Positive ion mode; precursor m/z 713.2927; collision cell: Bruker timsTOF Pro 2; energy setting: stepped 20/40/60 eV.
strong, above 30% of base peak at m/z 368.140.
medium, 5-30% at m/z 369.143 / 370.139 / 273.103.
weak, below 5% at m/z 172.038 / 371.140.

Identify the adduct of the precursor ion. [2M+Na]+
Formula: C18H23N3O2S
Annotated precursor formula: C36H46N6NaO4S2+
Exercise: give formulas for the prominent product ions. 368.140 C18H23N3NaO2S+, 273.103 C13H18N2NaOS+
Give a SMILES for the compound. Cc1nc(C2CCCN(C(=O)CCn3ccccc3=O)C2)sc1C
